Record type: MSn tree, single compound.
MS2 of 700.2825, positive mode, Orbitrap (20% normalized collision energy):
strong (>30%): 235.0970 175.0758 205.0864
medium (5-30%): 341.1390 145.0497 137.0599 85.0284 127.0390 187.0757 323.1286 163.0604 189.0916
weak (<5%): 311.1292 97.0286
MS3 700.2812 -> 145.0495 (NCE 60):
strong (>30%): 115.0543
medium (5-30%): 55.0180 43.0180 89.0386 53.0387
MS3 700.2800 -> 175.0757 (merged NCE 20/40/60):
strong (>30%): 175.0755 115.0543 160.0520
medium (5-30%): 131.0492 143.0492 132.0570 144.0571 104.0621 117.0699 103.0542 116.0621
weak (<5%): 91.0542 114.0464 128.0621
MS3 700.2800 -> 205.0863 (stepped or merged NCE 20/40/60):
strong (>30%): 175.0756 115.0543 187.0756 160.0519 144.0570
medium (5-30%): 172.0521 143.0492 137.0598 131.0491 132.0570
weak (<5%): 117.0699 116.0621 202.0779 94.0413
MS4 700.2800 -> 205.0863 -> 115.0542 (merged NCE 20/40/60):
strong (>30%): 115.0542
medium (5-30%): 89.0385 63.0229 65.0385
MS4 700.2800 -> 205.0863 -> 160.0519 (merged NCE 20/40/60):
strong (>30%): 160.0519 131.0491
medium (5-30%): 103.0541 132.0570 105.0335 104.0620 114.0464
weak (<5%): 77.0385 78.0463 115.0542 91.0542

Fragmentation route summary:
C32H46NO16+ -(C26H37NO12)-> C6H9O4+
C32H46NO16+ -(C21H35NO14)-> C11H11O2+
C32H46NO16+ -(C20H33NO13)-> C12H13O3+ -(C3H6O3)-> C9H7+
C32H46NO16+ -(C20H33NO13)-> C12H13O3+ -(C2H5O)-> C10H8O2+
Ion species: [M+NH4]+. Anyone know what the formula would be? C32H42O16. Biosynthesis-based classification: Shikimates and Phenylpropanoids; Lignans; Furofuranoid lignans. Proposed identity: Pinoresinol diglucoside. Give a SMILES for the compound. c1c(C2OCC3C(c4ccc(OC5OC(CO)C(O)C(O)C5O)c(OC)c4)OCC23)ccc(OC2OC(CO)C(O)C(O)C2O)c1OC.
